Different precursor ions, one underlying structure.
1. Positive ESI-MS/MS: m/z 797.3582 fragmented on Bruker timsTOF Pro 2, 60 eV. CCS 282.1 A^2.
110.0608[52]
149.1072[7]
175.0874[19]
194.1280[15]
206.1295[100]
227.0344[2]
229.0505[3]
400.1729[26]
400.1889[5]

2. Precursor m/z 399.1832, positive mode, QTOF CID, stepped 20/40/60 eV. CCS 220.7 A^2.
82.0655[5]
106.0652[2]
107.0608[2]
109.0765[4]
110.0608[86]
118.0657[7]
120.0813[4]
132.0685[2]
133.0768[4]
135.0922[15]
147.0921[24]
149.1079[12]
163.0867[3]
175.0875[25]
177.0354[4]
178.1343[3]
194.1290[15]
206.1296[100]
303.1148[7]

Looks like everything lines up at 398.1755 from 797.3582 as [2M+H]+, 398.1759 from 399.1832 as [M+H]+ neutral.
Which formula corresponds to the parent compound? C21H23FN4O3
For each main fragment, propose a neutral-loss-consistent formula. from the [M+H]+ precursor, 303.1148 C16H16FN2O3+, 194.1290 C10H16N3O+, 147.0921 C9H11N2+, 135.0922 C8H11N2+, 82.0655 C5H8N+
Structural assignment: Cc1ccc(F)c2oc(C(=O)NCC3CC(=O)N(C)C3c3cnn(C)c3C)cc12
